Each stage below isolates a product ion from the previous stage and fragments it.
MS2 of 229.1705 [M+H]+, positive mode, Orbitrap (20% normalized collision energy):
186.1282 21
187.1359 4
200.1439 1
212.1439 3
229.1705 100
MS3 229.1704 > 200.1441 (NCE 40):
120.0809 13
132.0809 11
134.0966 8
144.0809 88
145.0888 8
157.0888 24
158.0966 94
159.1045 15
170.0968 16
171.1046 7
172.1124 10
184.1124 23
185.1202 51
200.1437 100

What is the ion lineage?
C15H21N2+ -(CH3N)-> C14H18N+
- Formula: C15H20N2
- Structure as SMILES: c1cc2c3c(c1)C1CCCC1CN3CCNC2
- Can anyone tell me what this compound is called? Vabicaserin
